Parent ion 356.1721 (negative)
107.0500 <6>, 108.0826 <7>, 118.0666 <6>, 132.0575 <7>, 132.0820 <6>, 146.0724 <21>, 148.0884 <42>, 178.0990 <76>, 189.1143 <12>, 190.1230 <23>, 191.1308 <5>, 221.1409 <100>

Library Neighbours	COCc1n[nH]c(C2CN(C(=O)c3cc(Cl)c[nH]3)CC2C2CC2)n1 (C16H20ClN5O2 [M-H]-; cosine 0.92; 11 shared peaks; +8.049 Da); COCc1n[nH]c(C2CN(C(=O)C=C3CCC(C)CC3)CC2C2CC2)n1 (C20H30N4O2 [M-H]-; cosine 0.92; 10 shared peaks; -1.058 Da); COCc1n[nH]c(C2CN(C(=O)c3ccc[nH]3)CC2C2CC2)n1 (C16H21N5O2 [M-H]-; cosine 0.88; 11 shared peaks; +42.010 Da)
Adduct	[M-H]-
Candidate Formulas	C18H23N5O3 (-2.0 ppm), C15H29F2NO4S (+2.4 ppm), C15H32FNO3S2 (-3.9 ppm), C10H24FN7O6 (+6.1 ppm), C15H26F3NO5 (+8.6 ppm); 46 CHNOPSFCl formulas within 10 ppm
Formula	C18H23N5O3
Smiles	COCc1n[nH]c(C2CN(C(=O)c3ncoc3C3CC3)CC2C2CC2)n1
Instrument	Bruker timsTOF Pro 2
Collision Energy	60 eV
Ccs	198.6
